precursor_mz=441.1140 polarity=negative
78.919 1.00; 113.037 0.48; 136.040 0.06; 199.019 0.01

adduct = [M-H]-
formula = C18H27BrN4O4
smiles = CC(NC(=O)CN(C)C(=O)c1ccc(Br)o1)C(=O)NCCN1CCCCC1
instrument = Bruker timsTOF Pro 2
collision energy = 60 eV
ccs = 198.9
